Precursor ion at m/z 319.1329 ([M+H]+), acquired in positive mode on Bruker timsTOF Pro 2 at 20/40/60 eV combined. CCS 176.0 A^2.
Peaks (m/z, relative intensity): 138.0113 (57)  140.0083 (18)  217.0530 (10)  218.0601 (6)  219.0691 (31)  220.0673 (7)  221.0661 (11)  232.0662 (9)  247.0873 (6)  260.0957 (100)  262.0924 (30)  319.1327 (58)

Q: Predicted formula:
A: C16H19ClN4O
Q: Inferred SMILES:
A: CNC(=O)CN(C)Cc1cc(C)nc(-c2ccc(Cl)cc2)n1
